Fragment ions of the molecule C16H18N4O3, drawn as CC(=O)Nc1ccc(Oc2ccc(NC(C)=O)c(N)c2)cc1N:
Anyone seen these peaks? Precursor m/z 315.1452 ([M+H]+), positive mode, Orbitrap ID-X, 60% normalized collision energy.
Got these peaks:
43.0179 69 C2H3O+
95.0604 315 C5H7N2+
108.0683 345 C6H8N2+
109.0761 140 C6H9N2+
123.0553 999 C6H7N2O+
132.0684 88 C8H8N2+
147.0555 98 C8H7N2O+
197.0711 99 C12H9N2O+
214.0978 343 C12H12N3O+
230.1165 66
231.1243 297 C12H15N4O+
255.1241 86 C14H15N4O+
